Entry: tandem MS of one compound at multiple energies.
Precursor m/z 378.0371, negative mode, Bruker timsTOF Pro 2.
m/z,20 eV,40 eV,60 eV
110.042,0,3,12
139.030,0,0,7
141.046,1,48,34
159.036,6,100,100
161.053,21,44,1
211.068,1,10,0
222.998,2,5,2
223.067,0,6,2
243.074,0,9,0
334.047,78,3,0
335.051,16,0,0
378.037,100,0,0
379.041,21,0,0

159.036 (C9H4FN2-) becomes the base peak at high energy, while 378.037 (C16H10F2N3O4S-) holds that role at low energy.
Anyone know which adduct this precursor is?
[M-H]-
Elemental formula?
C16H11F2N3O4S
Compound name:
5-fluoro-2-[1-(2-fluorophenyl)-1H-pyrazole-4-sulfonamido]benzoic acid
Any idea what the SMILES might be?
O=C(O)c1cc(F)ccc1NS(=O)(=O)c1cnn(-c2ccccc2F)c1
